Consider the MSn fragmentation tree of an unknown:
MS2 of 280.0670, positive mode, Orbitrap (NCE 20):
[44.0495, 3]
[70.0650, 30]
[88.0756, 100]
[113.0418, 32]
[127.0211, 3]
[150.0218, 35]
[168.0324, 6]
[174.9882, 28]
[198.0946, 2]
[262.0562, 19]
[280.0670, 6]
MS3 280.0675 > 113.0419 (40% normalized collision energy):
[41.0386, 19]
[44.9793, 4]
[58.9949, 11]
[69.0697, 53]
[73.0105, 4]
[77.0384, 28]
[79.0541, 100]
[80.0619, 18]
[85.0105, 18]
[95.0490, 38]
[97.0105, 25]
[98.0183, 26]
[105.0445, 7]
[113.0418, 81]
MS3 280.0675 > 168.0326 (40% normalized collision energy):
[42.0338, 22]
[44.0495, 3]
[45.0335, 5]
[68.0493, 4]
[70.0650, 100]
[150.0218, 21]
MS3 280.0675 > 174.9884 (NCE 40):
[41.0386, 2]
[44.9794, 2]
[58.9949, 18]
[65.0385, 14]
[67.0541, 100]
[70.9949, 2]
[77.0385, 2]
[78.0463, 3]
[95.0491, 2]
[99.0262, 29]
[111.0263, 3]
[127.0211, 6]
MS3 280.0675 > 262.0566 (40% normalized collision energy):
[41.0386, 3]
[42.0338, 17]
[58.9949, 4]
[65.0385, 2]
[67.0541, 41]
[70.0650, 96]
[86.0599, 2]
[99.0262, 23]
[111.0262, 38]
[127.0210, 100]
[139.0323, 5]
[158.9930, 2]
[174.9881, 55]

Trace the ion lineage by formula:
C10H18NO4S2+ -(C4H9NO4S)-> C6H9S+
C10H18NO4S2+ -(C6H8S)-> C4H10NO4S+
C10H18NO4S2+ -(C4H11NO2)-> C6H7O2S2+
C10H18NO4S2+ -(H2O)-> C10H16NO3S2+
By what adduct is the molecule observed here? [M+H]+
Formula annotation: C10H17NO4S2
Q: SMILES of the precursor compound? Cc1cc(S(=O)(=O)N(CCO)CCO)sc1C
